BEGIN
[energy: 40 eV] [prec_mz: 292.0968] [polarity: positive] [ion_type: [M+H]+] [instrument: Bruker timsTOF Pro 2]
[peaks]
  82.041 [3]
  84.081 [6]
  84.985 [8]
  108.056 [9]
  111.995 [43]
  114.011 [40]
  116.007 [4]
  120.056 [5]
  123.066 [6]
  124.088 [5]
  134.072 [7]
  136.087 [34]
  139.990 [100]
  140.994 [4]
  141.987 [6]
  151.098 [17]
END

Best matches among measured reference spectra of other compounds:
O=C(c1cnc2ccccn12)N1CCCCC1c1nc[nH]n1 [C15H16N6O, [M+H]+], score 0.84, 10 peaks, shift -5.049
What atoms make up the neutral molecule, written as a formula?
C13H14ClN5O
Structure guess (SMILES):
O=C(c1ccncc1Cl)N1CCCCC1c1nc[nH]n1
Assigned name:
3-chloro-4-[2-(1H-1,2,4-triazol-3-yl)piperidine-1-carbonyl]pyridine
